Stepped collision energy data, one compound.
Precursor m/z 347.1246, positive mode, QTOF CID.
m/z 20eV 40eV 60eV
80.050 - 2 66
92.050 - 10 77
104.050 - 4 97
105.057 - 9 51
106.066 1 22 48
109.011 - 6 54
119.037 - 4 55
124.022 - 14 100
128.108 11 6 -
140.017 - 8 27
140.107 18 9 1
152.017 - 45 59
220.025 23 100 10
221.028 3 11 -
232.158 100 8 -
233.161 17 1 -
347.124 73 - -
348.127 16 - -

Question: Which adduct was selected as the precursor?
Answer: [M+H]+
Question: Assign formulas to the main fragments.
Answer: 220.025 C8H8F2NO2S+, 140.107 C8H14NO+, 140.017 C6H6NOS+, 128.108 C7H14NO+, 124.022 C6H6NS+, 106.066 C7H8N+, 105.057 C7H7N+, 80.050 C5H6N+
Question: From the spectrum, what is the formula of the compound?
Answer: C15H20F2N2O3S
Question: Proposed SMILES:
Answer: O=C(CCNc1ccccc1S(=O)(=O)C(F)F)NC1CCCC1
